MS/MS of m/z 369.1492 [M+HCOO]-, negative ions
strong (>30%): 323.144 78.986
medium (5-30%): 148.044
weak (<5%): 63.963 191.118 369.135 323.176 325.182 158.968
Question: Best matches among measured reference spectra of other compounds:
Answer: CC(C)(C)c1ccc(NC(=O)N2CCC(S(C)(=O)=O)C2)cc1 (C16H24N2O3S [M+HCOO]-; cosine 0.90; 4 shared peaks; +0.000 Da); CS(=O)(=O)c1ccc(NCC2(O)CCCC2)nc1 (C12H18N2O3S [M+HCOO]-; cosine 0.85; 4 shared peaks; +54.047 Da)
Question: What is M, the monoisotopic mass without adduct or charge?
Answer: 324.1508
Question: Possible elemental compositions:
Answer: C16H24N2O3S (+0.7 ppm), C9H24N8OS2 (-1.4 ppm), C16H22ClFN4 (-2.2 ppm), C13H25FN2O4S (-2.8 ppm), C17H17FN6 (+3.5 ppm); 39 CHNOPSFCl formulas within 10 ppm
Question: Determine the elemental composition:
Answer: C16H24N2O3S
Question: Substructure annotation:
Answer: sulfone, urea, benzene ring, pyrrolidine
Question: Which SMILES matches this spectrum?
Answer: c1ccc(C)c(C(C)NC(=O)N2CCC(S(C)(=O)=O)C2)c1C
Question: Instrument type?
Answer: Bruker timsTOF Pro 2
Question: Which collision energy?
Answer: stepped 20/40/60 eV
Question: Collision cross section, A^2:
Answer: 187.7
